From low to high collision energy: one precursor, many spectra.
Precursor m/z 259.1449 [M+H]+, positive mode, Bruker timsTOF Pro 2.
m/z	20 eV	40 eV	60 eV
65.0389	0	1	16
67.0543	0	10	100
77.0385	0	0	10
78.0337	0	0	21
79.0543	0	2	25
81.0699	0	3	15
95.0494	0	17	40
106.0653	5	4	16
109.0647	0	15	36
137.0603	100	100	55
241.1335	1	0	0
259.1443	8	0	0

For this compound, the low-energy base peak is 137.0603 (C8H9O2+) and the high-energy base peak is 67.0543 (C5H7+).
Formula: C15H18N2O2
Give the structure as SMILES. Cc1oc(C)c(C(=O)NC(C)c2ccccn2)c1C
